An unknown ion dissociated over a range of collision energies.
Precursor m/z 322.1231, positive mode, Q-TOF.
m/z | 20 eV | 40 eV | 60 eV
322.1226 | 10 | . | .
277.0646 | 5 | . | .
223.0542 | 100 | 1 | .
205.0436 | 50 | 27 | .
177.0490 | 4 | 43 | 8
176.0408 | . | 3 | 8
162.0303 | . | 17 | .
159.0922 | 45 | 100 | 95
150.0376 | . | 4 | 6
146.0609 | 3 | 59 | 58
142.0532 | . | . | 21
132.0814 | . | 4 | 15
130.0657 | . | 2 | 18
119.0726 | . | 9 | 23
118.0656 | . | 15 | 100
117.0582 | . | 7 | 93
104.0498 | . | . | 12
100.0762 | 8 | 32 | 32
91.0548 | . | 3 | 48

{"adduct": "[M+H]+", "fragments": "223.0542 C10H11N2O2S+, 205.0436 C10H9N2OS+, 177.0490 C9H9N2S+, 159.0922 C10H11N2+, 100.0762 C5H10NO+, 91.0548 C7H7+", "formula": "C15H19N3O3S", "smiles": "CCNC(=O)CCS(=O)(=O)c1nccn1-c1cccc(C)c1"}
